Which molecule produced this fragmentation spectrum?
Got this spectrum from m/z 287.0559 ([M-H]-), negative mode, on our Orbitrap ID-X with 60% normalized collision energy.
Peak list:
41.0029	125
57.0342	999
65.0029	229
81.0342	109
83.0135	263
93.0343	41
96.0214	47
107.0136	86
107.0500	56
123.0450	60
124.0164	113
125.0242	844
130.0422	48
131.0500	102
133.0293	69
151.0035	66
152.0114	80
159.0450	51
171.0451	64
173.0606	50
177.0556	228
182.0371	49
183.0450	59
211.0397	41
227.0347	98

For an [M-H]- ion, the uncharged species has mass 287.0559 + 1.0073 = 288.0632 Da.
The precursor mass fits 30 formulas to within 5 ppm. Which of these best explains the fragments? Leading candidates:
C13H14F2O3S 0.0 ppm, 97%
C15H12O6 -0.7 ppm, 100%
C10H13ClN4O4 +2.2 ppm, 96%
C9H13N4O5P +2.8 ppm, 100%
C8H9FN6O5 +4.6 ppm, 100%
Fragment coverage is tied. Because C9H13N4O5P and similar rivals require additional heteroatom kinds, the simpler C15H12O6 is chosen (-0.7 ppm; RDBE 10).
Fragments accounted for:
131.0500 C9H7O-, loss of C6H4O5
125.0242 C6H5O3-, loss of C9H6O3
124.0164 C6H4O3-, loss of C9H7O3
81.0342 C5H5O-, loss of C10H6O5
41.0029 C2HO-, loss of C13H10O5
Pieces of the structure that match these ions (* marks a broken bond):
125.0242 *Oc1cc(O)cc(O)c1*
124.0164 *Oc1cc(O)cc(O)c1*
Matched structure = Maesopsin, C15H12O6, O=C1c2c(O)cc(O)cc2OC1(O)Cc1ccc(O)cc1
Is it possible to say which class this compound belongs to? Phenylpropanoids and polyketides > Aurone flavonoids > Auronols
